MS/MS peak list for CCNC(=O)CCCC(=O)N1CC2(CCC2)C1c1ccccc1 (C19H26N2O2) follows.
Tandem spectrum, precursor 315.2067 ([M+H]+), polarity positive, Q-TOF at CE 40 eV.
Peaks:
MZ: 72.0446; 91.0544; 114.0917; 115.0544; 129.0702; 142.0864; 157.1018
RA: 11; 11; 100; 11; 47; 35; 11
annotation: C3H6NO+; C7H7+; C6H12NO+; C9H7+; C10H9+; C7H12NO2+; C12H13+
CCS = 179.1
